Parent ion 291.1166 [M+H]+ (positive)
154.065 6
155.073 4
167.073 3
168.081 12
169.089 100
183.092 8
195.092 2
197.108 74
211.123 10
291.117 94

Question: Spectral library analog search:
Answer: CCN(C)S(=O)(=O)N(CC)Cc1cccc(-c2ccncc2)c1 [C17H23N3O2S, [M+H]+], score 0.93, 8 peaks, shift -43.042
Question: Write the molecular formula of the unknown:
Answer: C15H18N2O2S
Question: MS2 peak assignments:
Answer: 211.123 C14H15N2+; 197.108 C13H13N2+; 183.092 C12H11N2+; 169.089 C12H11N+; 168.081 C12H10N+
Question: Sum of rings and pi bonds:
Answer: 8
Question: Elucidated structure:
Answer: S(C)(=O)(=O)N(CC)Cc1cccc(-c2ccncc2)c1
Question: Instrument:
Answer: Bruker timsTOF Pro 2
Question: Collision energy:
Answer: 20/40/60 eV combined
Question: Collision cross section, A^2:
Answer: 170.8
